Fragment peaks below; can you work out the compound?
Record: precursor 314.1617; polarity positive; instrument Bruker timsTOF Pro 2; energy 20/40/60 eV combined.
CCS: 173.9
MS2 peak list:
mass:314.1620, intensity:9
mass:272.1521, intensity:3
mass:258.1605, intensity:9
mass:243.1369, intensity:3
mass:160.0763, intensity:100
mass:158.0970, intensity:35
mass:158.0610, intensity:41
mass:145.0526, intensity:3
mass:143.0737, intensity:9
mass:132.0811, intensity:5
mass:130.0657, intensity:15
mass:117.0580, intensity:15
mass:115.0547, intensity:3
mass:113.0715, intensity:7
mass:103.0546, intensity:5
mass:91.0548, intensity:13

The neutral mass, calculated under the [M+H]+ assumption, is 314.1617 - 1.0073 = 313.1544 Da.
Candidate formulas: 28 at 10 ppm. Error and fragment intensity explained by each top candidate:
C8H21ClFN9O +0.8 ppm, 89%
C16H19N5O2 +1.8 ppm, 100%
C13H20FN5O3 -1.9 ppm, 80%
C11H20ClN9 +4.5 ppm, 94%
With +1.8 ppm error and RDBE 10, C16H19N5O2 fits the fragments better than the alternatives.
So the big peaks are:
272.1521 C14H18N5O+, loss of ketene (C2H2O)
113.0715 C5H9N2O+, loss of C11H11N3O
91.0548 C7H7+, loss of C9H13N5O2
Match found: C16H19N5O2 / C(C)(=O)N1CCN(C(=O)c2cn(-c3ccc(C)cc3)nn2)CC1
